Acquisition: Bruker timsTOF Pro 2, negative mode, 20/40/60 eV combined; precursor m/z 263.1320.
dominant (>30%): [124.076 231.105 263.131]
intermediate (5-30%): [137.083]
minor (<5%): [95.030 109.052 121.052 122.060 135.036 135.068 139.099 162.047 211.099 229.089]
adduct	[M-H]-
neutral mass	264.1386
formula	C13H17FN4O
smiles	COc1ccc(F)cc1CNc1nnc(C(C)C)[nH]1
name	N-[(5-fluoro-2-methoxyphenyl)methyl]-5-(propan-2-yl)-4H-1,2,4-triazol-3-amine
